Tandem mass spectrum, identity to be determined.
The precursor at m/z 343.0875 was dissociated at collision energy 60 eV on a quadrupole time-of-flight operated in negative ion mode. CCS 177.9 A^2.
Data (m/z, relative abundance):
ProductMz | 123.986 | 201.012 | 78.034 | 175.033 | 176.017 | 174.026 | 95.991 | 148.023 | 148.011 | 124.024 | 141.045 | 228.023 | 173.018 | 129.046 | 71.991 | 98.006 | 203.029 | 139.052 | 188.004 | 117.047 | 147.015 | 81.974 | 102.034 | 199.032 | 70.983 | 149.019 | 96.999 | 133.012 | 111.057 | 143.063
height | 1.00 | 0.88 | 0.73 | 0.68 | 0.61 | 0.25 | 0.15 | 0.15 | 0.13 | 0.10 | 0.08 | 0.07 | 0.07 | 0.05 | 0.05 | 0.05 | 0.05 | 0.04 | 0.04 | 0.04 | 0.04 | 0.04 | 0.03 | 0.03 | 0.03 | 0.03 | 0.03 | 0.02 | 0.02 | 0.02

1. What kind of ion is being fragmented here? [M-H]-
2. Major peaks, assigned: 175.033 C9H7N2S-; 174.026 C9H6N2S-; 123.986 C5H2NOS-; 95.991 C4H2NS-; 78.034 C5H4N-
3. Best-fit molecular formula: C16H16N4O3S
4. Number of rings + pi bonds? 11
5. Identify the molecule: N-(2-{[(cyclopropylcarbamoyl)methyl]carbamoyl}thiophen-3-yl)pyridine-4-carboxamide
6. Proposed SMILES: O=C(CNC(=O)c1sccc1NC(=O)c1ccncc1)NC1CC1
